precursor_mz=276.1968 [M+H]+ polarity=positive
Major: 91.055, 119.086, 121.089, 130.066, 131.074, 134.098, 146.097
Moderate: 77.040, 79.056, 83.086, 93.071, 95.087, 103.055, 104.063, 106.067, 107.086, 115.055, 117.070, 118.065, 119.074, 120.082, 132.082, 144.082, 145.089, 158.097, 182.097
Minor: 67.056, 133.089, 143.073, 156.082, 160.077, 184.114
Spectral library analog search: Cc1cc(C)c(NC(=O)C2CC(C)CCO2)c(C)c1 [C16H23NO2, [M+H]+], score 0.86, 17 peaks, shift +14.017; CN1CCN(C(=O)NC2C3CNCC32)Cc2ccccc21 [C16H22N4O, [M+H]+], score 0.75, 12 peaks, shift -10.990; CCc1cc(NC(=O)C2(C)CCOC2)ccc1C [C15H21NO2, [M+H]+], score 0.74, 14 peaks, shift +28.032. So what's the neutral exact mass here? 275.1885. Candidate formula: C17H25NO2. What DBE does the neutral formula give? 6. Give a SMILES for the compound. Cc1cc(C)c(NC(=O)C2OCCC2C(C)C)c(C)c1. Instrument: Bruker timsTOF Pro 2. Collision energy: 60 eV.
